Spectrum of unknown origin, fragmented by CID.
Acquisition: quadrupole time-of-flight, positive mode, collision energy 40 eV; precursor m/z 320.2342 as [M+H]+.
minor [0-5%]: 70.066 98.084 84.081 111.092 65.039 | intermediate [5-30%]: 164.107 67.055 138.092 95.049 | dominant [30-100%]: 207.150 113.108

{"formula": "C18H29N3O2", "name": "2-[4-(cyclopent-3-ene-1-carbonyl)piperazin-1-yl]-1-(piperidin-1-yl)propan-1-one", "smiles": "CC(C(=O)N1CCCCC1)N1CCN(C(=O)C2CC=CC2)CC1"}
